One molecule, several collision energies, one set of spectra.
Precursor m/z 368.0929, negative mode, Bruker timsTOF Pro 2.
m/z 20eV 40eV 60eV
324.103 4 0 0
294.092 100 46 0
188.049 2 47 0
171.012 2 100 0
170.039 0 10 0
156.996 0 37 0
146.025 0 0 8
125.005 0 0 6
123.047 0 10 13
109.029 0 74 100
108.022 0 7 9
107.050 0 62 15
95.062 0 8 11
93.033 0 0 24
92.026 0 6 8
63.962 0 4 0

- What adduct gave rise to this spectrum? [M-H]-
- Peak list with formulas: 294.092 C13H16N3O3S-, 188.049 C6H10N3O2S-, 171.012 C7H7O3S-, 107.050 C7H7O-, 95.062 C5H7N2-
- What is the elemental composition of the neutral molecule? C15H19N3O6S
- Structure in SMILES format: COc1cc(S(=O)(=O)NCc2cc(C)nn2C)cc(C(=O)O)c1OC
